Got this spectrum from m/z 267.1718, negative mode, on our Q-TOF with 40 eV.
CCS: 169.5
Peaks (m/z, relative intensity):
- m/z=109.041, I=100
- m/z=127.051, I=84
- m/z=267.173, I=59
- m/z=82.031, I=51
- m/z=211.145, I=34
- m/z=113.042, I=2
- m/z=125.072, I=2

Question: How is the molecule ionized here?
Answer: [M-H]-
Question: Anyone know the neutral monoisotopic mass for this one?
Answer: 268.1787
Question: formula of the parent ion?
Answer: C14H23N2O3-
Question: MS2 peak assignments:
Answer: 211.145 C11H19N2O2-; 127.051 C5H7N2O2-; 109.041 C5H5N2O-; 82.031 C4H4NO-
Question: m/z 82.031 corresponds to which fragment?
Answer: C4H4NO-
Question: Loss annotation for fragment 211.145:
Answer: C3H4O
Question: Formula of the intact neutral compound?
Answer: C14H24N2O3
Question: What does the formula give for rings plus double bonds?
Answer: 4
Question: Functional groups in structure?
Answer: amide; lactam
Question: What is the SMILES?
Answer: CC(C)(C)C1OCCC1CNC(=O)C1CCC(=O)N1
